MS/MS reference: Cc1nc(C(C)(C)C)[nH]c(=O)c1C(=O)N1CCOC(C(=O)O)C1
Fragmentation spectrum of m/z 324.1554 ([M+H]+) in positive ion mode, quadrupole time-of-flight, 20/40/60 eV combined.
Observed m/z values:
84.0821 (7), 110.0246 (7, C5H4NO2+), 125.1083 (7, C7H13N2+), 193.0983 (100, C10H13N2O2+), 211.1086 (12), 278.1508 (6, C14H20N3O3+), 324.1559 (73, C15H22N3O5+)
Collision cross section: 175.8
